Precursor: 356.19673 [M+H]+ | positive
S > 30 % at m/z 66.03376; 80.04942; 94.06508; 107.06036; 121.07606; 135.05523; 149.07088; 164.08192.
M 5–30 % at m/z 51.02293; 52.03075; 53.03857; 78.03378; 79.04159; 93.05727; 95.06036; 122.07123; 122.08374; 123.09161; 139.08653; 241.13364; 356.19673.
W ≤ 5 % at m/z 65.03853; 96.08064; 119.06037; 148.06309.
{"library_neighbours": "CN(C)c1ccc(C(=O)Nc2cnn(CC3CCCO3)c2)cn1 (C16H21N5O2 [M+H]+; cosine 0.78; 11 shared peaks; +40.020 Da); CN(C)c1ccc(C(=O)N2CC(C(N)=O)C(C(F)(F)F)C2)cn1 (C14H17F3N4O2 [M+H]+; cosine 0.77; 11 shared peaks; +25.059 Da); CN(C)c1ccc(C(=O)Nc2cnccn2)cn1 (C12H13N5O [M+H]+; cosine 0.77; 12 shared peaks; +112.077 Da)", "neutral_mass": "355.1896", "formula": "C20H25N3O3", "fragments": "164.08192 C8H10N3O+, 149.07088 C8H9N2O+, 135.05523 C7H7N2O+, 121.07606 C7H9N2+, 107.06036 C6H7N2+, 80.04942 C5H6N+, 79.04159 C5H5N+, 66.03376 C4H4N+", "smiles": "COCC1(CNC(=O)c2cnccc2N(C)C)OCCc2ccccc21", "instrument": "Orbitrap ID-X, MSn scans merged into one pseudo-MS2", "collision_energy": "NCE 20/40/45/60 merged"}
